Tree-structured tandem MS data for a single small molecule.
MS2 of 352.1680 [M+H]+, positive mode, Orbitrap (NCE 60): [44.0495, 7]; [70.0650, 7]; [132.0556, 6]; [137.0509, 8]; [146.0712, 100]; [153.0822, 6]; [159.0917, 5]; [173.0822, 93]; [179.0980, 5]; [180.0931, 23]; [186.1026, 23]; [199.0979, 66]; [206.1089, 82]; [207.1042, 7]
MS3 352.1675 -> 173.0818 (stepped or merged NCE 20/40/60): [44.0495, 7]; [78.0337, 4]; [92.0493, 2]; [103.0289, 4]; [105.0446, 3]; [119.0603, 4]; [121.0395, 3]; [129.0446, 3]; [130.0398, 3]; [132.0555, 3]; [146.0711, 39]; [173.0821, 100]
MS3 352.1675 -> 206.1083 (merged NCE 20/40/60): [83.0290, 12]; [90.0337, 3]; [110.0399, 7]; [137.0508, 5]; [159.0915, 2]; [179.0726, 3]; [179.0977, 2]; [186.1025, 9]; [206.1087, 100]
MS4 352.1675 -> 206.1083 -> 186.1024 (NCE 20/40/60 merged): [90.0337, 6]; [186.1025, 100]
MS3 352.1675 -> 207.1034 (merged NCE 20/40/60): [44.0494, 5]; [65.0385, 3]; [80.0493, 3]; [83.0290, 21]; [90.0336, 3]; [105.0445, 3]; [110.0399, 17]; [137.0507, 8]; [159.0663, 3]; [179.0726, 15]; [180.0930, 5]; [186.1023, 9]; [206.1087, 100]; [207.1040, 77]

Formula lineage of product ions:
C18H19FN7+ -(C9H10FN3)-> C9H9N4+
C18H19FN7+ -(C7H6N4)-> C11H13FN3+ -(FH)-> C11H12N3+
C18H19FN7+ -(C8H7N3)-> C10H12FN4+
{"formula": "C18H18FN7", "smiles": "Fc1c(C2CC2)ncnc1N1CCN(c2ncnc3cnccc23)CC1"}
